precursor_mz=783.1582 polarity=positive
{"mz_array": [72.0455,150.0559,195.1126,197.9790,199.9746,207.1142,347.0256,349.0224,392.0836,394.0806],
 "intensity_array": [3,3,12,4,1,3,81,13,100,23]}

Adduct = [2M+H]+
Formula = C18H18ClN3O3S
Rdbe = 11
Name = 3-({[5-(5-chlorothiophen-2-yl)-1,2-oxazol-4-yl]methyl}amino)-4-methoxy-N,N-dimethylbenzamide
Smiles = c1noc(-c2ccc(Cl)s2)c1CNc1cc(C(=O)N(C)C)ccc1OC
Instrument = Bruker timsTOF Pro 2
Collision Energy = stepped 20/40/60 eV
Ccs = 256.0
